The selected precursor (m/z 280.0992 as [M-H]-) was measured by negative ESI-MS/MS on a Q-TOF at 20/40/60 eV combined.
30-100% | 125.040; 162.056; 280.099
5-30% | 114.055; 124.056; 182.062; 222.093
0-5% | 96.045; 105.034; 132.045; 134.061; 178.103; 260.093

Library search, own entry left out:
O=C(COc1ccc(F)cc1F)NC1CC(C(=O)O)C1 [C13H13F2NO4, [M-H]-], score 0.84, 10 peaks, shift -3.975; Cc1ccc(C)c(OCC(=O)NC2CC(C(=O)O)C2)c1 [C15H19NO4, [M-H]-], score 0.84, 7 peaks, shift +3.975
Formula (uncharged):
C14H16FNO4
IHD?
7
Structure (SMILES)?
Cc1ccc(F)c(OCC(=O)NC2CC(C(=O)O)C2)c1
